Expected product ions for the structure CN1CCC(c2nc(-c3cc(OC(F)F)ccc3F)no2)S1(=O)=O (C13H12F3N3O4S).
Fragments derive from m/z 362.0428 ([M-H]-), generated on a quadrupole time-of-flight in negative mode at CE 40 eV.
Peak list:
```
362.0364[0.03]
255.0392[0.69] C11H6F3N2O2-
235.0298[0.05]
205.0421[1.00] C10H6FN2O2-
187.0308[0.99] C10H4FN2O-
167.0256[0.09] C10H3N2O-
160.0740[0.03]
147.0230[0.10] C4H7N2O2S-
136.0215[0.18]
133.0203[0.10] C7H2FN2-
133.0180[0.11]
112.0162[0.03]
111.0556[0.03] C5H7N2O-
103.9813[0.08] C2H2NO2S-
68.0142[0.10]
64.9728[0.07]
```
Ion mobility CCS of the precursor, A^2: 179.0
